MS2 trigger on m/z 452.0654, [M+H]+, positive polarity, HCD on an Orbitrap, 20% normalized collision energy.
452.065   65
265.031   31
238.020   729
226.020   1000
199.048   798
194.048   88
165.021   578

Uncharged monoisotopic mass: 451.0594
Formula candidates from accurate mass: C20H13N5O6S (-1.2 ppm), C25H13ClF3NO2 (-1.3 ppm), C18H13ClF3N7S (-2.8 ppm), C24H19ClNO2PS (+4.1 ppm), C20H18FNO6S2 (+4.8 ppm); 177 CHNOPSFCl formulas within 5 ppm
Empirical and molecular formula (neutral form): C18H13ClF3N7S
Report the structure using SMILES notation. Cn1c(SCc2nnnn2-c2ccc(C(F)(F)F)cc2)nnc1-c1ccccc1Cl
